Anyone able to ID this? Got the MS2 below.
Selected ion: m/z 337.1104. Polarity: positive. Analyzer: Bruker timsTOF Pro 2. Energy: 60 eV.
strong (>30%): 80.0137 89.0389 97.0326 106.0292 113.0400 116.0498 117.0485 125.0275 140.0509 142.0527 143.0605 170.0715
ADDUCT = [M+H]+
NEUTRAL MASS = 336.1023
FRAGMENTS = 143.0605 C9H7N2+, 142.0527 C9H6N2+
FORMULA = C18H13FN4O2
RDBE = 14
SMILES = n1(-c2ccc(Oc3ncnc4cc(F)c(OC)cc34)cc2)cccn1
